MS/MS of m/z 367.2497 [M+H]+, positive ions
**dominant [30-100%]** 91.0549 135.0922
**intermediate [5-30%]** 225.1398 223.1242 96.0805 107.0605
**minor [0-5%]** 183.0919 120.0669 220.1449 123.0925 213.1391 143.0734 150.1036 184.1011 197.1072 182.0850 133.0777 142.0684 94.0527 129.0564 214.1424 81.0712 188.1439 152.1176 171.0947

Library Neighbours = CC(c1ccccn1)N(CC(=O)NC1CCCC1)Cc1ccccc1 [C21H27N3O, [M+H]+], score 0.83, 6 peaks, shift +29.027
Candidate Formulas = C22H30N4O (+1.3 ppm), C21H35ClN2O (-3.7 ppm), C18H38O5S (-4.3 ppm); 27 CHNOPSFCl formulas within 10 ppm
Formula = C22H30N4O
Diagnostic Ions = 91.0549 = benzyl/tropylium
Name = 1-benzyl-N-({5H,6H,7H,8H-imidazo[1,2-a]pyridin-3-yl}methyl)-4-methylpiperidine-4-carboxamide
Smiles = CC1(C(=O)NCc2cnc3n2CCCC3)CCN(Cc2ccccc2)CC1
Instrument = Bruker timsTOF Pro 2
Collision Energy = 60 eV
Ccs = 190.2
